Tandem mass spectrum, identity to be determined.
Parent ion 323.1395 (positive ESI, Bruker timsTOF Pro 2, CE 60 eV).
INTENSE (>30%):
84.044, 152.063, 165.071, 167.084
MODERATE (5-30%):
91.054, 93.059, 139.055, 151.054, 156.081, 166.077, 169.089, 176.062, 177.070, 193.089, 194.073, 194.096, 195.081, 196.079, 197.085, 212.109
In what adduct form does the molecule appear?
[M+H]+
Which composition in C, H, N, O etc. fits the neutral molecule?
C19H18N2O3
Structure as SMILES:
O=C1CCC(C(=O)Nc2cccc(-c3ccc4c(c3)CCO4)c2)N1
